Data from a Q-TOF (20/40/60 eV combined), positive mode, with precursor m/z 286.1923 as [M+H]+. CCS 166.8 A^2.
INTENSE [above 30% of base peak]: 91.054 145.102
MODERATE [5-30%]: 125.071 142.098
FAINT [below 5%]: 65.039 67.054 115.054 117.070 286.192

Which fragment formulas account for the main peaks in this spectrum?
145.102 C11H13+; 142.098 C6H12N3O+; 125.071 C6H9N2O+; 91.054 C7H7+; 67.054 C5H7+
Neutral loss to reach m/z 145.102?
C6H11N3O
Neutral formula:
C17H23N3O
SMILES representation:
OC(CNC(c1ccccc1)C1CCC1)Cn1cccn1
